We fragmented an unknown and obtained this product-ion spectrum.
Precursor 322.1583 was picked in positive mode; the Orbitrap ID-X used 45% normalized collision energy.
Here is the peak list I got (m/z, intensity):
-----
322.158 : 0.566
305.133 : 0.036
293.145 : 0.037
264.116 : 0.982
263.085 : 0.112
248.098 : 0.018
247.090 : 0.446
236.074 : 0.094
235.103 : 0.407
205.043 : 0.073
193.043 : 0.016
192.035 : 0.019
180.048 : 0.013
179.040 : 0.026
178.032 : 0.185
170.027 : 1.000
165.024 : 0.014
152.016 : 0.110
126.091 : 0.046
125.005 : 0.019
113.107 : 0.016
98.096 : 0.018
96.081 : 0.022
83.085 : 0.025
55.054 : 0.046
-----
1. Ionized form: [M+H]+
2. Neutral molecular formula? C16H23N3O2S
3. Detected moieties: thiophene, pyrimidine
4. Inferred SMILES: CCCCCc1nc2sc3c(c2c(=O)n1N)CC(C)(C)OC3
